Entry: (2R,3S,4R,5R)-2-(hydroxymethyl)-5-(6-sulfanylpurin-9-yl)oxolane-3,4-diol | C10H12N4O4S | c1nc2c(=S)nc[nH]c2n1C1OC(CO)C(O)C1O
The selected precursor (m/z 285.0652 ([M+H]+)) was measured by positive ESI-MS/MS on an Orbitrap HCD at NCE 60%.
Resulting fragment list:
Peak m/z: 153.0231 119.0352 126.0121 137.0459 57.0334 92.0242
Int.: 1.000 0.193 0.085 0.064 0.026 0.022
ann: [C5H5N4S+] - - - [C3H5O+] -
